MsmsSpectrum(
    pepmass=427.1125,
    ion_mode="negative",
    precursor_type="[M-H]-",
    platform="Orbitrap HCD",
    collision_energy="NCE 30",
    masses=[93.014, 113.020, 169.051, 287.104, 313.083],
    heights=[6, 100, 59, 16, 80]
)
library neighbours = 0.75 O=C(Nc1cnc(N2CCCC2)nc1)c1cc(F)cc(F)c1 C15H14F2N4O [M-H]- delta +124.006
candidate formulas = C23H14F2N6O (+0.1 ppm), C10H21F4N6O6P (+0.3 ppm), C18H14F6N6 (+3.2 ppm); 128 CHNOPSFCl formulas within 5 ppm
formula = C23H14F2N6O
rdbe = 19
groups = amide, benzene ring, pyridine, aryl fluoride
smiles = O=C(Nc1cccc(-c2ccc3nnc(-c4ccncc4)n3n2)c1)c1c(F)cccc1F
